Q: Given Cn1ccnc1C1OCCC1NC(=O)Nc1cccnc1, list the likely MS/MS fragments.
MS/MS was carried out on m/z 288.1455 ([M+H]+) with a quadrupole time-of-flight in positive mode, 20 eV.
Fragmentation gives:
{168.114, 1.00} C8H14N3O+; {121.040, 0.67} C6H5N2O+; {288.147, 0.33} C14H18N5O2+; {150.103, 0.29} C8H12N3+; {138.103, 0.07} C7H12N3+; {194.093, 0.06} C9H12N3O2+; {151.087, 0.03} C8H11N2O+
